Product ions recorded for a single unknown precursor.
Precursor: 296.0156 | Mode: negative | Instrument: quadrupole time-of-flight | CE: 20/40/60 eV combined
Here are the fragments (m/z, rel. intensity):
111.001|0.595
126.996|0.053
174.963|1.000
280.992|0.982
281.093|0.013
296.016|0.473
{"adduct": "[M-H]-", "neutral_mass": "297.0226", "precursor_ion": "C13H11ClNO3S-", "fragments": "280.992 C12H8ClNO3S-, 174.963 C6H4ClO2S-, 111.001 C6H4Cl-", "neutral_losses": "CH3 (a methyl radical) to 280.992", "formula": "C13H12ClNO3S", "rdbe": "8", "groups": "methoxy, aniline nitrogen, sulfonamide, benzene ring, aryl chloride", "smiles": "COc1ccc(NS(=O)(=O)c2ccc(Cl)cc2)cc1"}
